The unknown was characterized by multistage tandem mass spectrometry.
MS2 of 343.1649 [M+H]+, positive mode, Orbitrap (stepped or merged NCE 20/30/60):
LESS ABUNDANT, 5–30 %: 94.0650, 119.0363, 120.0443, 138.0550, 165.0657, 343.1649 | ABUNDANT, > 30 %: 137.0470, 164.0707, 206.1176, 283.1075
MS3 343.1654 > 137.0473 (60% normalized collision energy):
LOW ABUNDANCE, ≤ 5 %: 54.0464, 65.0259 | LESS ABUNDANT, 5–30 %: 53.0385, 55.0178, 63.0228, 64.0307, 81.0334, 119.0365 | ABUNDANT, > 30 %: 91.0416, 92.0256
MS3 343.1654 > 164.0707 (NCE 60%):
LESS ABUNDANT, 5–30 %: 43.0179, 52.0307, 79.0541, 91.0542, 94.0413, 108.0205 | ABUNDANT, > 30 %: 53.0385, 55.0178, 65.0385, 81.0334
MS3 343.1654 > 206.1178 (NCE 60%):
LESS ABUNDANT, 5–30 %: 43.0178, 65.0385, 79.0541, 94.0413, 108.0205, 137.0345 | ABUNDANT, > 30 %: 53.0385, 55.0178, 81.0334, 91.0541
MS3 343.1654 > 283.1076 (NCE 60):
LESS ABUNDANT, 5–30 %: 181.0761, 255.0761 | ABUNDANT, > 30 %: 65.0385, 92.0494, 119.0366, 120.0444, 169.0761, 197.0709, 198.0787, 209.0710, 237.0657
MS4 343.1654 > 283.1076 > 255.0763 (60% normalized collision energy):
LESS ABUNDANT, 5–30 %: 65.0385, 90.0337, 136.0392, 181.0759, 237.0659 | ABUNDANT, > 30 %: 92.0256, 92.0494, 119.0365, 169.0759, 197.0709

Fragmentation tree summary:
C19H23N2O4+ -(C12H16NO2)-> C7H7NO2+
C19H23N2O4+ -(C10H13NO2)-> C9H10NO2+
C19H23N2O4+ -(C7H7NO2)-> C12H16NO2+
C19H23N2O4+ -(C3H8O)-> C16H15N2O3+ -(C2H4)-> C14H11N2O3+
formula	C19H22N2O4
smiles	CCOc1cc(C=NNc2ccccc2C(=O)O)ccc1OC(C)C
